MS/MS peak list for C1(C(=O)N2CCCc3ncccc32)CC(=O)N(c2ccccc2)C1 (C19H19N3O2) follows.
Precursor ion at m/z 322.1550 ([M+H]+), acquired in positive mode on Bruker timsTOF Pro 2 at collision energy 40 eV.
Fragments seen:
mass	norm. int.	annotation
77.039	5	C6H5+
79.055	3	C6H7+
106.066	91	C7H8N+
133.077	8	C8H9N2+
134.084	5	C8H10N2+
135.092	43	C8H11N2+
160.076	7	C10H10NO+
189.103	100	C11H13N2O+
217.098	4	C12H13N2O2+
